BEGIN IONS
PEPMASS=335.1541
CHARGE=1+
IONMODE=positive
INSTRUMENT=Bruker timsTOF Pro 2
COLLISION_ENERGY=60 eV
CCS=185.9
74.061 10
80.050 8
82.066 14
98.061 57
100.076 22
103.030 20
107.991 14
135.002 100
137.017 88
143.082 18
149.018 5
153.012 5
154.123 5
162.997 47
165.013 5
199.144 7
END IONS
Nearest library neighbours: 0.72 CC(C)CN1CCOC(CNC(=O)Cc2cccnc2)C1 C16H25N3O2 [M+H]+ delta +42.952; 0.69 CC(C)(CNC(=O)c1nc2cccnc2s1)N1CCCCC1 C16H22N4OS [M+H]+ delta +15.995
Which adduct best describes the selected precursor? [M+H]+
Calc. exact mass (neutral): 334.1463
Formulas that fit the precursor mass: C11H25F2N2O5P (-0.3 ppm), C16H22N4O2S (+1.4 ppm), C15H24ClFN2O3 (+2.6 ppm); 53 CHNOPSFCl formulas within 10 ppm
From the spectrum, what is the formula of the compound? C16H22N4O2S
Elemental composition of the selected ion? C16H23N4O2S+
Key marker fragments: 100.076 = methylene-morpholinium
Structure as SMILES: CC(C)CN1CCOC(CNC(=O)c2nc3cccnc3s2)C1
